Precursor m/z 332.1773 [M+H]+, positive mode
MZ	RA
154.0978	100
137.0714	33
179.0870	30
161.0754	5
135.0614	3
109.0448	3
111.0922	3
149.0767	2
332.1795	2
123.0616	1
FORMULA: C18H22FN3O2
FRAGMENTS: 179.0870 C11H12FO+, 161.0754 C11H10F+, 154.0978 C7H12N3O+, 137.0714 C7H9N2O+
GROUPS: amide; benzene ring; pyrazole; aryl fluoride
SMILES: Cc1nn(C)c(C)c1C(=O)NC1(c2cccc(F)c2)CCOCC1
NAME: N-[4-(3-fluorophenyl)oxan-4-yl]-1,3,5-trimethyl-1H-pyrazole-4-carboxamide
INSTRUMENT: Bruker timsTOF Pro 2
COLLISION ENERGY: 20 eV
CCS: 175.7
